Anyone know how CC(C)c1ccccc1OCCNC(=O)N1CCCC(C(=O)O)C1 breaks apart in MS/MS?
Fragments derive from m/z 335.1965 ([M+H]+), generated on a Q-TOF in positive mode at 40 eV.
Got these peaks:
strong (>30%): 84.0814 128.0713 181.0978 199.1084
medium (5-30%): 88.0398 94.0657 112.0762 130.0868 153.1028 156.0661
weak (<5%): 164.0714
CCS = 178.9
